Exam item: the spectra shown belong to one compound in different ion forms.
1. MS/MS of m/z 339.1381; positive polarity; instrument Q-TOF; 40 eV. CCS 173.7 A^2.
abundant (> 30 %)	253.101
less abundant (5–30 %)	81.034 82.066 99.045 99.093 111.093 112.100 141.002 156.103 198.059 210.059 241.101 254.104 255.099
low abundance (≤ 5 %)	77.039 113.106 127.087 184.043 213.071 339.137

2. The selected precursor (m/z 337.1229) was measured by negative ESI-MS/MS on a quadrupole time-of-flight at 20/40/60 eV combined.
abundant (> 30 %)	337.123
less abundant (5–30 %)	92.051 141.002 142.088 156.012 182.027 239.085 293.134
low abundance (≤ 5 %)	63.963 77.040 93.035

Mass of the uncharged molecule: 338.1308 from 339.1381 as [M+H]+; 338.1302 from 337.1229 as [M-H]-.
Molecular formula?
C16H22N2O4S
Determine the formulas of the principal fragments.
from the [M-H]- precursor, 293.134 C15H21N2O2S-; 156.012 C6H6NO2S-; 142.088 C7H12NO2-; 141.002 C6H5O2S-; 92.051 C6H6N-
Elucidated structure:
O=C(O)C1(CN2CCCN(S(=O)(=O)c3ccccc3)CC2)CC1
